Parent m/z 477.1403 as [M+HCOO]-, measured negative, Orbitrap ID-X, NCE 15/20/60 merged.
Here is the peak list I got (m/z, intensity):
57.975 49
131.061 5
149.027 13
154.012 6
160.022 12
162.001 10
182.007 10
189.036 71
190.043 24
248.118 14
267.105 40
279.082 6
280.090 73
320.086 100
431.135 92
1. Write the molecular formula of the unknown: C24H21FN4OS
2. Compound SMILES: O=C(CSc1nnc(Cc2ccccc2)n1Cc1ccccc1)Nc1ccc(F)cc1
